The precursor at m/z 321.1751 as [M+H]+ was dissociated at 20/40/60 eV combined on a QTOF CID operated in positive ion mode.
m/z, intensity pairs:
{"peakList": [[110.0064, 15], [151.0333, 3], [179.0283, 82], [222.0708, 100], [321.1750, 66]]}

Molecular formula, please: C16H24N4OS
Structural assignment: Cc1nn(C)c2sc(C(=O)NCCN3CCCCC3C)cc12
Annotated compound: 1,3-dimethyl-N-[2-(2-methylpiperidin-1-yl)ethyl]-1H-thieno[2,3-c]pyrazole-5-carboxamide
